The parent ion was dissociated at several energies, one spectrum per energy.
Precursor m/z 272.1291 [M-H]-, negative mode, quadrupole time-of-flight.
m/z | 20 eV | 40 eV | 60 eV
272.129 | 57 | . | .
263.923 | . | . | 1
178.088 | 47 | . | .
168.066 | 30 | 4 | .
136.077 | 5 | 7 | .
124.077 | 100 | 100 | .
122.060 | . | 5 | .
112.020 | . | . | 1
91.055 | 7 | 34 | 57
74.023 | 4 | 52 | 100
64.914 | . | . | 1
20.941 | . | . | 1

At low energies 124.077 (C7H10NO-) dominates the spectrum; 74.023 (C2H4NO2-) does so at high energies.
{"formula": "C16H19NO3", "smiles": "O=C(O)CN(CCc1ccccc1)C(=O)C1CC=CC1"}
